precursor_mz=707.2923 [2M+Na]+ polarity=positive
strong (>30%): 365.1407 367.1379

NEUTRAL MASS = 342.1510
FORMULA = C17H24ClFN2O2
PRECURSOR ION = C34H48Cl2F2N4NaO4+
RDBE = 6
INSTRUMENT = Bruker timsTOF Pro 2
COLLISION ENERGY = 40 eV
CCS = 253.3
